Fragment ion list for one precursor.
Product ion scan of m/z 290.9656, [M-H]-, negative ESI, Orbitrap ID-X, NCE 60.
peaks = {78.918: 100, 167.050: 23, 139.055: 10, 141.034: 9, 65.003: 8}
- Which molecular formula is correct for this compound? C13H9BrO3
- SMILES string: O=C(O)c1cc(-c2ccccc2)cc(Br)c1O
